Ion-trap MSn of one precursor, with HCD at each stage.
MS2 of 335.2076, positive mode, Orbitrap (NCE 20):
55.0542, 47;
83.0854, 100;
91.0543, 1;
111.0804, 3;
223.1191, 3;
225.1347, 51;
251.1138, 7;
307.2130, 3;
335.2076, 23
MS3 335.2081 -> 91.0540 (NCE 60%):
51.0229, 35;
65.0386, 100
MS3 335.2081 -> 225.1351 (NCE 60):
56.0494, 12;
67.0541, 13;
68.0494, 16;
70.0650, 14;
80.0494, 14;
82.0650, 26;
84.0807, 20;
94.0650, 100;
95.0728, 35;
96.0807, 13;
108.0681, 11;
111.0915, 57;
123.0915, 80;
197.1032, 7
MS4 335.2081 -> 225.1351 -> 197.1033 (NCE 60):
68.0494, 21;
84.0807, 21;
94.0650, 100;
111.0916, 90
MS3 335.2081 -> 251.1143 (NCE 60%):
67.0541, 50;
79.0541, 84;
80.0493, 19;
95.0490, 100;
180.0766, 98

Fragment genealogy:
C17H27N4O3+ -(C10H20N4O3)-> C7H7+
C17H27N4O3+ -(C7H10O)-> C10H17N4O2+ -(C2H4)-> C8H13N4O2+
C17H27N4O3+ -(C6H12)-> C11H15N4O3+
ADDUCT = [M+H]+
FORMULA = C17H26N4O3
SMILES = C=CC(C)(CC)C(=O)N1CCC(c2nc(C(=O)OCC)n[nH]2)CC1
NAME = ethyl 3-[1-(2-ethyl-2-methylbut-3-enoyl)piperidin-4-yl]-1H-1,2,4-triazole-5-carboxylate
